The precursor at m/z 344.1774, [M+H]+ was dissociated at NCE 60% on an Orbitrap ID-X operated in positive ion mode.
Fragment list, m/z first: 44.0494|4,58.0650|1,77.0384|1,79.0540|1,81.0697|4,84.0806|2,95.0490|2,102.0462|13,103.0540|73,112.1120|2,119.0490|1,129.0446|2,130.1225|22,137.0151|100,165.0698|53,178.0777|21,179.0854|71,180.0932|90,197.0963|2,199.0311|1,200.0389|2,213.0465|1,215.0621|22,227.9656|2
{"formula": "C21H26ClNO", "smiles": "CN1CCCC1CCOC(C)(c1ccccc1)c1ccc(Cl)cc1", "name": "clemastine"}
